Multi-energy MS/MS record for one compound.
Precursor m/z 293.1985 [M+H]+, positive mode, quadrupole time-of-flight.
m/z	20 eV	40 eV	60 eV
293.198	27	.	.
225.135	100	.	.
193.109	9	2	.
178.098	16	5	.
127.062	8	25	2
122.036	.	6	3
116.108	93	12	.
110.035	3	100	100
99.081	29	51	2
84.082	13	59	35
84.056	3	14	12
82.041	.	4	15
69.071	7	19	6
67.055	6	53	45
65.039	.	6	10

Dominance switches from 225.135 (C10H17N4O2+) to 110.035 (C4H4N3O+) across the collision energy range.
- Dominant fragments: 225.135 C10H17N4O2+; 178.098 C9H12N3O+; 127.062 C4H7N4O+; 116.108 C6H14NO+; 110.035 C4H4N3O+; 99.081 C6H11O+; 84.082 C5H10N+; 84.056 C3H6N3+
- Deduce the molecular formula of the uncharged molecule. C15H24N4O2
- Identify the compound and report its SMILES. O=C(Nc1cnn(C(C)C2CC2)c1)NC1(COC)CCC1
